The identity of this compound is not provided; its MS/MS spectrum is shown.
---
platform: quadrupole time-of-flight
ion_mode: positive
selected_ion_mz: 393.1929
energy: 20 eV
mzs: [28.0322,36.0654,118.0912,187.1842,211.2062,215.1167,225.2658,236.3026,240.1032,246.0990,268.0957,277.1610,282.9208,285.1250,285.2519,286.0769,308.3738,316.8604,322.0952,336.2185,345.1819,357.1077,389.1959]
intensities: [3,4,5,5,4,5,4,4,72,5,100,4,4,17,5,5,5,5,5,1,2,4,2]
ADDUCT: [M+H]+
PRECURSOR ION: C22H25N4O3+
FORMULA: C22H24N4O3
RDBE: 13
GROUPS: amide, phenol, benzene ring, pyrrolidine, pyrazole
SMILES: CC(NC(=O)C1CCCN1C(=O)c1ccc2ccccc2c1O)c1cnn(C)c1
